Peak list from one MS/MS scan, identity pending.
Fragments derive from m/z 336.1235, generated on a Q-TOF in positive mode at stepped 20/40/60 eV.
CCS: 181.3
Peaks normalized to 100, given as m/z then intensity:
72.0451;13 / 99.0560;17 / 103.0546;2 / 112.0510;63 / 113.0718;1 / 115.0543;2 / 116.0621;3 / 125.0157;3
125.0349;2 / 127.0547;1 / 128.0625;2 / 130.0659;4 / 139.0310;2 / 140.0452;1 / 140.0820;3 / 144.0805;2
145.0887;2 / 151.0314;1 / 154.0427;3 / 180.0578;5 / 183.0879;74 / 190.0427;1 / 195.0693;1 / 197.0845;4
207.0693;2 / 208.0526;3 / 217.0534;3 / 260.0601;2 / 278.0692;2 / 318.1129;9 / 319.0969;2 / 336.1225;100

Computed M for [M+H]+: 336.1235 - 1.0073 = 335.1162
Mass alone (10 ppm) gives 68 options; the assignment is C15H18ClN5O2, error +3.9 ppm, RDBE 9.
Taking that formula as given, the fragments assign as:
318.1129 C15H17ClN5O+, loss of water (H2O)
197.0845 C10H14ClN2+, loss of C5H5N3O2
183.0879 C7H11N4O2+, loss of C8H8ClN
180.0578 C10H11ClN+, loss of C5H8N4O2
130.0659 C9H8N+, loss of C6H11ClN4O2
112.0510 C4H6N3O+, loss of C11H13ClN2O
99.0560 C4H7N2O+, loss of C11H12ClN3O
72.0451 C3H6NO+, loss of C12H13ClN4O
Substructure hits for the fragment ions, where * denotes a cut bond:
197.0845 *N1CCNCC1c1cccc(Cl)c1
183.0879 *CCN(*)C(=O)Cn1ncn(C)c1=O
180.0578 *CCNCC(*)c1cccc(Cl)c1
112.0510 *Cn1ncn(C)c1=O
Match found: C15H18ClN5O2 / Cn1cnn(CC(=O)N2CCNCC2c2cccc(Cl)c2)c1=O
